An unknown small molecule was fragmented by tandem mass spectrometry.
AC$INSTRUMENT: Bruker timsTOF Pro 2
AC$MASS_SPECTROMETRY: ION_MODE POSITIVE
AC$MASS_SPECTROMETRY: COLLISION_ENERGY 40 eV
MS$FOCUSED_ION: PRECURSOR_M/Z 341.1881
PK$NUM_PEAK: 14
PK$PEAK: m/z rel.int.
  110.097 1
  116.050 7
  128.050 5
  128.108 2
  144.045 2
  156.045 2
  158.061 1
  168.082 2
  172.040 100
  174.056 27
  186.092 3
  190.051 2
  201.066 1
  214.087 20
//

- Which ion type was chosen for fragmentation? [M+H]+
- Candidate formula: C20H24N2O3
- SMILES: CCCOc1nc2ccccc2cc1C(=O)N1CCC2OCCC2C1
